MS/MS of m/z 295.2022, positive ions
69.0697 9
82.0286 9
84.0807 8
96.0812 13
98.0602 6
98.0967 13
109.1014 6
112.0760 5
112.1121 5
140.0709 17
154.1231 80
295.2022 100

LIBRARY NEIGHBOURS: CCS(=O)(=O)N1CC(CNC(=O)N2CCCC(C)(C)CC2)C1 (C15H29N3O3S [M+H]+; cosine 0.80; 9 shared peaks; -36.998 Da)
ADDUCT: [M+H]+
FORMULA: C16H26N2O3
FRAGMENTS: 154.1231 C9H16NO+, 140.0709 C7H10NO2+, 109.1014 C8H13+, 98.0967 C6H12N+, 96.0812 C6H10N+, 84.0807 C5H10N+, 82.0286 C4H4NO+, 69.0697 C5H9+
GROUPS: amide, morpholine
SMILES: CC1(C)CCCCN(C(=O)C(=O)N2CC3CCC(C2)O3)C1
INSTRUMENT: Bruker timsTOF Pro 2
COLLISION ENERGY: stepped 20/40/60 eV
CCS: 168.7
